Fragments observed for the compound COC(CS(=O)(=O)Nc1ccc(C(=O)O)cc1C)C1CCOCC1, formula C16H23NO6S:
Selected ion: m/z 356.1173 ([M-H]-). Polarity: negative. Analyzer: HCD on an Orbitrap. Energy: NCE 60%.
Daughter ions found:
strong (>30%): 106.0657 [C7H8N-] 149.0475 [C8H7NO2-] 150.0553 [C8H8NO2-]
medium (5-30%): 63.9619 [O2S-] 175.0428 [C7H11O3S-] 181.0373
weak (<5%): 64.9699 [HO2S-] 148.0394 [C8H6NO2-]
